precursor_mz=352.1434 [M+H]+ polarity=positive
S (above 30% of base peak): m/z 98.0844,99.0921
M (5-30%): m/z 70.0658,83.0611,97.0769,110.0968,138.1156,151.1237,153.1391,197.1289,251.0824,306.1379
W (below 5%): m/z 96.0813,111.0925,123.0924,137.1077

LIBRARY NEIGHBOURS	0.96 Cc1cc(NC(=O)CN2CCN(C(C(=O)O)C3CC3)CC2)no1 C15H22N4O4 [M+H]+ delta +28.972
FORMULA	C17H22ClN3O3
RDBE	8
SMILES	OC(=O)C(C1CC1)N1CCN(CC(=O)Nc2ccccc2Cl)CC1
INSTRUMENT	Bruker timsTOF Pro 2
COLLISION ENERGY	40 eV
CCS	184.2
